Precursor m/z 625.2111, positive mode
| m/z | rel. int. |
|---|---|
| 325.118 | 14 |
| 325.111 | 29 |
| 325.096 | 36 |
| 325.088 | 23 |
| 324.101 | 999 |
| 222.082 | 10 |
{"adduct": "[2M+Na]+", "formula": "C17H16FNO3", "smiles": "c1ccc2c(c1)OCC2C(=O)NCc1cc(F)ccc1OC", "instrument": "Bruker timsTOF Pro 2", "collision_energy": "20 eV", "ccs": "236.0"}
